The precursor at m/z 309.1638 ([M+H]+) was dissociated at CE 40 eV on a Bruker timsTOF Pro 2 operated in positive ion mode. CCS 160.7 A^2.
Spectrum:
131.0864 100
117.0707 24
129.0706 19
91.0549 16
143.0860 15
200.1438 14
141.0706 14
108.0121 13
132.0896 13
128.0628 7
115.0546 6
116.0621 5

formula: C16H24N2O2S
smiles: CN(C)S(=O)(=O)N1CCCC1C1CCCc2ccccc21
